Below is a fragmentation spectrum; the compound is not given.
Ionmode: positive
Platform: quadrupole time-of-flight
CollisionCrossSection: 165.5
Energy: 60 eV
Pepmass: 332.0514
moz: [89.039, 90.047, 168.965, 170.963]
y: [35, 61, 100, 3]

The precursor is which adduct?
[M+H]+
Deduce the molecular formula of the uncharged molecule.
C14H14BrN5
Functional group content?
aniline nitrogen, benzene ring, imidazole, pyrimidine, aryl bromide
Annotated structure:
CN(C)c1ncnc2c1ncn2Cc1ccccc1Br
